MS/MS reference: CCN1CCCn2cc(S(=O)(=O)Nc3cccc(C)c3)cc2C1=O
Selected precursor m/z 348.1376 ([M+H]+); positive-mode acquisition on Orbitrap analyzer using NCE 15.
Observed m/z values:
348.1372/100.0(C17H22N3O3S+) 241.0643/8.6(C10H13N2O3S+) 179.1180/24.2(C10H15N2O+)
